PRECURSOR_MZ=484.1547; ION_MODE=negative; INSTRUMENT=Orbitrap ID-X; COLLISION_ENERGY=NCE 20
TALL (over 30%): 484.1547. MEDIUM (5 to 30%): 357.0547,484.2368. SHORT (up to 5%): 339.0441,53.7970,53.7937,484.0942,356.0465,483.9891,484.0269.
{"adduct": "[M-H]-", "formula": "C24H25ClFN5O3", "smiles": "C=CC(=O)Nc1cc2c(Nc3ccc(F)c(Cl)c3)ncnc2cc1OCCCN1CCOCC1", "name": "Canertinib"}
